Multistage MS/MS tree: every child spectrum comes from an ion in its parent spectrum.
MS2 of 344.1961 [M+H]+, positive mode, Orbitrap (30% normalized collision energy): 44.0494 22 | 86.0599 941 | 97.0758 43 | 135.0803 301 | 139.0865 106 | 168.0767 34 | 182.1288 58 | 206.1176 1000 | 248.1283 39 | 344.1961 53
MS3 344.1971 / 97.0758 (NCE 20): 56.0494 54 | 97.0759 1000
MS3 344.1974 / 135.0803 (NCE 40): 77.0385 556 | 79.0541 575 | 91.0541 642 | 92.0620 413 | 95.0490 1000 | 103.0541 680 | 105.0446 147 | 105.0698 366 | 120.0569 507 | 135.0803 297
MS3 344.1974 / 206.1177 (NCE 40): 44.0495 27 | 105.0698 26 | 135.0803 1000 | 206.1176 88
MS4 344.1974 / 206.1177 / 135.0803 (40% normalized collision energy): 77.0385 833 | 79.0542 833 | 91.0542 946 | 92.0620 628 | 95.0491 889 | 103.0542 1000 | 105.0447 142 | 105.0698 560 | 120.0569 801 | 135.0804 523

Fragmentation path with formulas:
C19H26N3O3+, minus C14H17NO3 gives C5H9N2+
C19H26N3O3+, minus C10H15N3O2 gives C9H11O+
C19H26N3O3+, minus C7H10N2O gives C12H16NO2+, minus C3H5NO gives C9H11O+
Empirical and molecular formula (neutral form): C19H25N3O3
Structural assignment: Cc1[nH]nc(C)c1C1COCCN1C(=O)Cc1ccc(C)c(OC)c1
